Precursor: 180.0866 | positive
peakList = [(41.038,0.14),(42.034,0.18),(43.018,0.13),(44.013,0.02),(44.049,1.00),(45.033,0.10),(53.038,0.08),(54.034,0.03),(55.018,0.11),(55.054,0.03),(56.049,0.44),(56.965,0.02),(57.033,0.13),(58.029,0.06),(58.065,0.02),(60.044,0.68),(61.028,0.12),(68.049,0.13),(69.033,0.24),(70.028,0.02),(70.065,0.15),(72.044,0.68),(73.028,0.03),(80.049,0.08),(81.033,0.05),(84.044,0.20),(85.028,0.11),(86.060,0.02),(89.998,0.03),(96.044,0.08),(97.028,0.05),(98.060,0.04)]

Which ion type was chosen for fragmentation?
[M+H]+
Which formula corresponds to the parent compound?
C6H13NO5
Library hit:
Kanosamine
Structure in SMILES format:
NC(C(O)C=O)C(O)C(O)CO
Instrument:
Orbitrap ID-X
Energy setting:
NCE 60
